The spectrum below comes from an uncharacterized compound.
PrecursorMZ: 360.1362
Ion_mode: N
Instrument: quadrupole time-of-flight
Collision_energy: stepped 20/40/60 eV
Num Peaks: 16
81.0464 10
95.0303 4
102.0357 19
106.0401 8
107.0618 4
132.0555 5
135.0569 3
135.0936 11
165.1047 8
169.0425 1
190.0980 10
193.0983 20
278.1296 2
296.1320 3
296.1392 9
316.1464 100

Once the [M-H]- adduct is accounted for, M = 360.1362 + 1.0073 = 361.1435 Da.
Mass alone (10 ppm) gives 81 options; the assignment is C18H20FN3O4, error -0.9 ppm, RDBE 10.
Formulas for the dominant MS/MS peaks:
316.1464 C17H19FN3O2-, loss of carbon dioxide (CO2)
296.1392 C17H18N3O2-, loss of CHFO2
193.0983 C10H13N2O2-, loss of C8H6FNO2
190.0980 C10H12N3O-, loss of C8H7FO3
132.0555 C7H6N3-, loss of C11H13FO4
106.0401 C5H4N3-, loss of C13H15FO4
95.0303 C6H4F-, loss of C12H15N3O4
Cleaved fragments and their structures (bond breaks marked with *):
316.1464 *C(NC(=O)c1cnn(C2CCOCC2)c1C)c1ccccc1F
296.1392 *c1ccccc1C(*)NC(=O)c1cnn(C2CCOCC2)c1C
193.0983 *C(=O)c1cnn(C2CCOCC2)c1C
95.0303 *c1ccccc1F
The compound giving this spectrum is 2-(2-fluorophenyl)-2-{[5-methyl-1-(oxan-4-yl)-1H-pyrazol-4-yl]formamido}acetic acid, C18H20FN3O4, SMILES Cc1c(C(=O)NC(C(=O)O)c2ccccc2F)cnn1C1CCOCC1.
